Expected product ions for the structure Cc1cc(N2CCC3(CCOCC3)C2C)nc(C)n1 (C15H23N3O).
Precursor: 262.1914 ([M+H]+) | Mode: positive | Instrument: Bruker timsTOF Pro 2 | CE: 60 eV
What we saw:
mz = 136.088; relInt = 100; label = C7H10N3+
mz = 108.069; relInt = 33; label = C6H8N2+
mz = 150.103; relInt = 32; label = C8H12N3+
mz = 82.053; relInt = 25
mz = 124.088; relInt = 23; label = C6H10N3+
mz = 123.080; relInt = 15; label = C8H11O+
mz = 107.061; relInt = 13; label = C6H7N2+
mz = 83.060; relInt = 12
mz = 95.061; relInt = 10; label = C5H7N2+
mz = 79.055; relInt = 7; label = C6H7+
mz = 189.126; relInt = 6
mz = 91.054; relInt = 5; label = C7H7+
mz = 77.039; relInt = 5; label = C6H5+
mz = 202.135; relInt = 5; label = C12H16N3+
mz = 81.070; relInt = 5; label = C6H9+
mz = 80.050; relInt = 4; label = C5H6N+
mz = 123.093; relInt = 4
mz = 67.055; relInt = 4; label = C5H7+
mz = 81.057; relInt = 4; label = C5H7N+
mz = 188.118; relInt = 4; label = C11H14N3+
Collision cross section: 165.4
